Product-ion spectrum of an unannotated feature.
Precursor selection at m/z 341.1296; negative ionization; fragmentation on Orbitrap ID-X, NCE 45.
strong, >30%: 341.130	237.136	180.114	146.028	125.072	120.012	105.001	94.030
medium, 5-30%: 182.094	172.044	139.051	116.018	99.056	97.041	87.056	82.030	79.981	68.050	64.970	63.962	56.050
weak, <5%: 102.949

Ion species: [M-H]-. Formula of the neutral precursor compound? C14H22N4O4S. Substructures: aniline nitrogen; sulfonamide; piperidine; pyrimidine. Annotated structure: Cn1cc(N2CCC(NS(=O)(=O)C3CC3)CC2)c(=O)n(C)c1=O.
